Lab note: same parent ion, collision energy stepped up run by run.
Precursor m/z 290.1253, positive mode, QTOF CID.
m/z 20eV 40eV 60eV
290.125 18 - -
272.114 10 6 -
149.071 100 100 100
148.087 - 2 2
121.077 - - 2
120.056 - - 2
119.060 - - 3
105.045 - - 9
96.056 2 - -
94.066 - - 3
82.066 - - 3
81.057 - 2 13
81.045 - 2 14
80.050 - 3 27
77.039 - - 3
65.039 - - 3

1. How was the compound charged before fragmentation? [M+H]+
2. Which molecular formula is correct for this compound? C13H15N5O3
3. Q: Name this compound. 2-[3-(5-cyclopropyl-1-methyl-1H-pyrazole-3-amido)-1H-pyrazol-1-yl]acetic acid
4. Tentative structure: Cn1nc(C(=O)Nc2ccn(CC(=O)O)n2)cc1C1CC1
